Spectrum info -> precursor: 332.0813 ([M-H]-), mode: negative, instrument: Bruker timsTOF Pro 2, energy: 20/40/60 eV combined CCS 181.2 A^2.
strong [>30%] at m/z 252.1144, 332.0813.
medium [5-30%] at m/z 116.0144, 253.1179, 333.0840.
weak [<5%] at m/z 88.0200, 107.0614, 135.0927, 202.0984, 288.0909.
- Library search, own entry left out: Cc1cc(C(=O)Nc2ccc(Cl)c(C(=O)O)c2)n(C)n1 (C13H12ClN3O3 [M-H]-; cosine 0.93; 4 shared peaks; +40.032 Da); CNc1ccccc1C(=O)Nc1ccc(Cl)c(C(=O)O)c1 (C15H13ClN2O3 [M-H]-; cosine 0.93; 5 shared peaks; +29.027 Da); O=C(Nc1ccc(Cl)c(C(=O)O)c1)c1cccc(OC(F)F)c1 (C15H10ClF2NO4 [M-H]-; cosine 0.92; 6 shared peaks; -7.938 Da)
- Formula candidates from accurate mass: C12H17FN3O5P (-1.2 ppm), C16H16ClN3O3 (+1.7 ppm), C12H14F3N5OS (+4.4 ppm), C9H18F2N3O6P (-4.7 ppm); 75 CHNOPSFCl formulas within 10 ppm
- MolecularFormula: C16H16ClN3O3
- Main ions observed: 288.0909 C15H15ClN3O-, 252.1144 C15H14N3O-, 116.0144 C7H2NO-
- Putative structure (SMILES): Cc1ncc(C(=O)Nc2ccc(Cl)c(C(=O)O)c2)c(C(C)C)n1
